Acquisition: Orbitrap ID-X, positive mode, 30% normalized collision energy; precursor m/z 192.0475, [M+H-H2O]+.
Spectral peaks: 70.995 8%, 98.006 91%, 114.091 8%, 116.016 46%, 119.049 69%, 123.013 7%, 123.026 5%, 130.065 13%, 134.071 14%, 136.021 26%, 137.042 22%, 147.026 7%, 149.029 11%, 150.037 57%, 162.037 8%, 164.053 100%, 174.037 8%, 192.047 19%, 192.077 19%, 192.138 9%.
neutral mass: 209.0510
precursor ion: C10H10NOS+
fragments: 164.053 C9H10NS+, 150.037 C8H8NS+, 98.006 C4H4NS+
neutral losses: CO (carbon monoxide) to 164.053
formula: C10H11NO2S
rdbe: 6
groups: carboxylic acid; thiazole
smiles: O=C(O)C1C2CCC1(c1cscn1)C2
